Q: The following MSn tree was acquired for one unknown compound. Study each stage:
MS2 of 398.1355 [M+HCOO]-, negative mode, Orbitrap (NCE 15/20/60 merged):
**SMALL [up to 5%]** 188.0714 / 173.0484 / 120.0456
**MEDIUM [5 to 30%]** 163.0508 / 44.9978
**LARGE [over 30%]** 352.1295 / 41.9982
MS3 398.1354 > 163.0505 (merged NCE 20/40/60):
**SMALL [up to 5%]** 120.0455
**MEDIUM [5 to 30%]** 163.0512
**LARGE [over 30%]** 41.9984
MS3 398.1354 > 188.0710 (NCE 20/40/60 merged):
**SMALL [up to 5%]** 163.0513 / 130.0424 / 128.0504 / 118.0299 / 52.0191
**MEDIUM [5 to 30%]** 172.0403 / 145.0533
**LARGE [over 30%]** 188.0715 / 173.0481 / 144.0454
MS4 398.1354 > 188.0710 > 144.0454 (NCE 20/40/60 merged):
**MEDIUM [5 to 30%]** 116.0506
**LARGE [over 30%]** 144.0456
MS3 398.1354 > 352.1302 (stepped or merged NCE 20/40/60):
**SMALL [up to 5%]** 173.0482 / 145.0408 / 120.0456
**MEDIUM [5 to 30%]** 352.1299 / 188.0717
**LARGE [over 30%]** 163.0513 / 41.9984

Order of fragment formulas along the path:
C20H20N3O6- -(C12H13NO4)-> C8H7N2O2-
C20H20N3O6- -(C9H10N2O4)-> C11H10NO2- -(C2H4O)-> C9H6NO-
C20H20N3O6- -(CH2O2)-> C19H18N3O4-
- Candidate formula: C19H19N3O4
- Translate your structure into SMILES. COc1cccc(N2CC(NC(=O)c3cccc(C(N)=O)c3)CC2=O)c1
